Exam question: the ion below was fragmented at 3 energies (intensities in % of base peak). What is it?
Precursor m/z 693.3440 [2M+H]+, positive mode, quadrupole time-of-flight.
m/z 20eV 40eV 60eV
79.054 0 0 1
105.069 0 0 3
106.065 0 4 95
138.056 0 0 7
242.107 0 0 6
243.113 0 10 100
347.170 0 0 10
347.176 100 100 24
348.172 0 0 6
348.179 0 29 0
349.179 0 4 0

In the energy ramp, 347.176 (C22H23N2O2+) starts as the base peak and 243.113 (C14H15N2O2+) ends as it.
- List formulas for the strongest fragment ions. 347.176 C22H23N2O2+; 243.113 C14H15N2O2+; 106.065 C7H8N+
- Which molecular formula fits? C22H22N2O2
- SMILES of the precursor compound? CC(Oc1ccc(C(=O)NCCc2cccnc2)cc1)c1ccccc1
